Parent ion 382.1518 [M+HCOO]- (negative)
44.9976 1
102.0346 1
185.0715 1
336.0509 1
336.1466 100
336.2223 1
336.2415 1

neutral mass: 337.1539
formula: C18H19N5O2
rdbe: 12
name: 4-CYANO-N-[1-(3-ETHOXYPYRAZIN-2-YL)PYRROLIDIN-3-YL]BENZAMIDE
smiles: CCOc1nccnc1N1CCC(NC(=O)c2ccc(C#N)cc2)C1
instrument: Orbitrap ID-X
collision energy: NCE 20
